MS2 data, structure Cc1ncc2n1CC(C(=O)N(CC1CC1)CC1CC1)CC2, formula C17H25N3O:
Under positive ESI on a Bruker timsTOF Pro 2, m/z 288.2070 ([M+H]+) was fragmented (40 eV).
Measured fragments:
> 30 % | 84.081 [C5H10N+], 135.092 [C8H11N2+], 138.128 [C9H16N+], 163.087 [C9H11N2O+], 288.207 [C17H26N3O+]
5–30 % | 94.066 [C6H8N+], 95.061 [C5H7N2+], 109.076 [C6H9N2+], 121.076 [C7H9N2+], 126.128 [C8H16N+], 137.107 [C8H13N2+], 151.087 [C8H11N2O+], 234.160 [C13H20N3O+]
≤ 5 % | 108.081 [C7H10N+], 110.097 [C7H12N+], 126.092 [C7H12NO+], 133.077 [C8H9N2+], 189.139, 192.113 [C10H14N3O+], 205.134
Ion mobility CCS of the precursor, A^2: 173.3
